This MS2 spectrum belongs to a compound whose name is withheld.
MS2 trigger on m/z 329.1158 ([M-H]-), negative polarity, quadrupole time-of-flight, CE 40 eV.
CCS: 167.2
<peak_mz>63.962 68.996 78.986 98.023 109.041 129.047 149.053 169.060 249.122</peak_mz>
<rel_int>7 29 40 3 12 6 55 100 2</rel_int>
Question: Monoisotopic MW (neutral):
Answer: 330.1225
Question: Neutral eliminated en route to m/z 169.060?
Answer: C7H12O2S
Question: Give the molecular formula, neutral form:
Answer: C12H21F3N2O3S
Question: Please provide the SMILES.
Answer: CN(CC(=O)NCC(F)(F)F)C1CCCCC1S(C)(=O)=O
